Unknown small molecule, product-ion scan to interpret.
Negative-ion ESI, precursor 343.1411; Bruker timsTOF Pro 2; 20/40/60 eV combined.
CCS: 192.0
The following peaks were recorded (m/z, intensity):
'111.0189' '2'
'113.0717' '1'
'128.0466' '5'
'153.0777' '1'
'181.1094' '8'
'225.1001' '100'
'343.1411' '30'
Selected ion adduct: [M-H]-
Write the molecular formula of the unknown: C17H20N4O4
Identify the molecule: N-[2-(5-oxo-2,5-dihydro-1,2,4-oxadiazol-3-yl)ethyl]-1-(2-phenylacetyl)pyrrolidine-2-carboxamide
Proposed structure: O=C(NCCc1nc(=O)o[nH]1)C1CCCN1C(=O)Cc1ccccc1
